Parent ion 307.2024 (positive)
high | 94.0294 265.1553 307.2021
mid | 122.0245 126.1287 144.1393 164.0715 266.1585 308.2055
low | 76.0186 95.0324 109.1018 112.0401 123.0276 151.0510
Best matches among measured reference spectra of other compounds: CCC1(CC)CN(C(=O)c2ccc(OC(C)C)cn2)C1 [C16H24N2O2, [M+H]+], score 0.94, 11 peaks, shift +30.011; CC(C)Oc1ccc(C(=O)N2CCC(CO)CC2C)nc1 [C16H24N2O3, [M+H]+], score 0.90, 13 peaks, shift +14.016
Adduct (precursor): [M+H]+
Composition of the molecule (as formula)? C17H26N2O3
Major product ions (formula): 265.1553 C14H21N2O3+; 164.0715 C9H10NO2+; 144.1393 C8H18NO+; 126.1287 C8H16N+; 122.0245 C6H4NO2+; 94.0294 C5H4NO+
What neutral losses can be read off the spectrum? C3H6 (propene) to 265.1553
Give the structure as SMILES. CC(C)Oc1ccc(C(=O)N2CCCC(CCO)CC2)nc1
Instrument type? Bruker timsTOF Pro 2
Which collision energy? 20/40/60 eV combined
Collision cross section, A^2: 177.5
